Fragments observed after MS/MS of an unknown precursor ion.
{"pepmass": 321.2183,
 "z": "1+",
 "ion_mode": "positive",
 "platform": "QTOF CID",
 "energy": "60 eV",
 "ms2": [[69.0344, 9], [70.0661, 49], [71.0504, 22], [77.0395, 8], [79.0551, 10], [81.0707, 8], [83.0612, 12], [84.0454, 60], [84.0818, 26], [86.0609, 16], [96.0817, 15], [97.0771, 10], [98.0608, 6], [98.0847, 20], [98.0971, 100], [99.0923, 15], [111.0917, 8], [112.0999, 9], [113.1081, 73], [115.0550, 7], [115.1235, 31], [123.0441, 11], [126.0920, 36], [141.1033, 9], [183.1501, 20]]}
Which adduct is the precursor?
[M+H]+
Elemental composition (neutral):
C18H28N2O3
Can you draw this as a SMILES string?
CCOc1ccccc1OCCCC(=O)N1CC(C)NC(C)C1
